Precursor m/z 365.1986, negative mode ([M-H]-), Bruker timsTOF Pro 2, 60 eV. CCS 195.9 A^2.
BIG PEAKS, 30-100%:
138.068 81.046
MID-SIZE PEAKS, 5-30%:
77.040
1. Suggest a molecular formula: C21H26N4O2
2. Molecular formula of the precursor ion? C21H25N4O2-
3. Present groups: amide; benzene ring; pyrazole
4. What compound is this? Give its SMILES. Cc1cc(C(=O)N(C)C2CN(C(=O)CC3CC3Cc3ccccc3)C2)[nH]n1
